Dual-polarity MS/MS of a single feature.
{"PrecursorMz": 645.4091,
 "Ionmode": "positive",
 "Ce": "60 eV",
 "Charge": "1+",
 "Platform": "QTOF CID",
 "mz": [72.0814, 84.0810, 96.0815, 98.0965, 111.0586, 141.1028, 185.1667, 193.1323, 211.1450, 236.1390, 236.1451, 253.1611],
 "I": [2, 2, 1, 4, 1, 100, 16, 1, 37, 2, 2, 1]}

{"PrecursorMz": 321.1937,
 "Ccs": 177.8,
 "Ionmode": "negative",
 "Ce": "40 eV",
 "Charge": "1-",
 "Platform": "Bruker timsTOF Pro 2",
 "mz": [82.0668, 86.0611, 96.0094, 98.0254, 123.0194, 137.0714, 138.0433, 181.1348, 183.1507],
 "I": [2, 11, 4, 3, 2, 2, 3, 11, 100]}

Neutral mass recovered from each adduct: 322.2009 from 645.4091 as [2M+H]+; 322.2010 from 321.1937 as [M-H]-.
Formula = C16H26N4O3
Fragments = from the [2M+H]+ precursor, 211.1450 C11H19N2O2+, 185.1667 C10H21N2O+, 141.1028 C7H13N2O+, 98.0965 C6H12N+
Smiles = Cc1noc(C)c1NC(=O)N1CCCC(CNC(=O)C(C)C)C1
Name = N-(3,5-dimethyl-1,2-oxazol-4-yl)-3-[(2-methylpropanamido)methyl]piperidine-1-carboxamide
